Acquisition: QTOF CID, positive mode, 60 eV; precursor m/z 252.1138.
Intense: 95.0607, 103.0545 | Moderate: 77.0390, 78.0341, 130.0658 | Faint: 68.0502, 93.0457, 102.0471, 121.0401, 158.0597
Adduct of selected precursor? [M+H]+
Candidate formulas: C15H13N3O (+2.6 ppm), C13H18NO2P (-4.0 ppm), C7H17N5O3S (+5.2 ppm), C8H10FN9 (+8.8 ppm); 12 CHNOPSFCl formulas within 10 ppm
Write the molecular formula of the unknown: C15H13N3O
Looking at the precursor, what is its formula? C15H14N3O+
Interpreted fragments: 95.0607 C5H7N2+, 78.0341 C5H4N+, 77.0390 C6H5+
Which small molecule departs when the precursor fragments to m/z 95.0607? C10H7NO
Resolved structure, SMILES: Cc1ccc2cc(C(=O)Nc3ccncc3)[nH]c2c1
